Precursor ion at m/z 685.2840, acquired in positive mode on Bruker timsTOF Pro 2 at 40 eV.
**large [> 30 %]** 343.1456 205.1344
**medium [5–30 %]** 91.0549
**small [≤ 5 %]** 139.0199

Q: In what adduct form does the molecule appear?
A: [2M+H]+
Q: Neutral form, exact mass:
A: 342.1380
Q: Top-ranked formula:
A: C19H19FN2O3
Q: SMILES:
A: O=C(NCC1CC(=O)N(Cc2ccccc2)C1)c1ccc(F)cc1O
